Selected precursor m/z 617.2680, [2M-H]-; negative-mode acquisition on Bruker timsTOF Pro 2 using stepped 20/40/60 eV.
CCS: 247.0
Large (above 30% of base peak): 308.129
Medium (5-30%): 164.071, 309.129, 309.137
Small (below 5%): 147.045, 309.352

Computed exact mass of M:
309.1365
Deduce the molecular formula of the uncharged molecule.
C19H19NO3
Major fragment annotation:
308.129 C19H18NO3-, 164.071 C9H10NO2-
Ring/double-bond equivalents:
11
Structural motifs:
carboxylic acid, amide, benzene ring
Q: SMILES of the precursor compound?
N(C(=O)C1CCc2ccccc21)C(CC(=O)O)c1ccccc1
What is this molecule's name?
3-[(2,3-dihydro-1H-inden-1-yl)formamido]-3-phenylpropanoic acid
